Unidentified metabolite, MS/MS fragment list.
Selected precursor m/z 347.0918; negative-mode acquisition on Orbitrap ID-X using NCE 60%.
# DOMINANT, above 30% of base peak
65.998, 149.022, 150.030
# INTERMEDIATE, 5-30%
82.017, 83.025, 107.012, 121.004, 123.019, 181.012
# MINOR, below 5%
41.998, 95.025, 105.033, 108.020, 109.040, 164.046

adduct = [M+Cl]-
neutral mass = 312.1222
precursor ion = C16H16ClN4O3-
fragments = 164.046 C7H6N3O2-, 150.030 C6H4N3O2-, 121.004 C5HN2O2-, 108.020 C4H2N3O-, 41.998 CNO-
diagnostic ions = 41.998 = cyanate
formula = C16H16N4O3
rdbe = 11
name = N-(2,6-DIMETHYLPHENYL)-2-{3-METHYL-4-OXO-4H,5H-[1,2]OXAZOLO[5,4-D]PYRIMIDIN-5-YL}ACETAMIDE
smiles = Cc1cccc(C)c1NC(=O)Cn1cnc2onc(C)c2c1=O
